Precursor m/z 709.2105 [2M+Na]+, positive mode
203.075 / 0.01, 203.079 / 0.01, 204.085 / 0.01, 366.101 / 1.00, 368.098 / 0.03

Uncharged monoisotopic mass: 343.1103
Molecular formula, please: C16H17N5O2S
Instrument: Bruker timsTOF Pro 2
Collision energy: 20/40/60 eV combined
CCS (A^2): 244.1
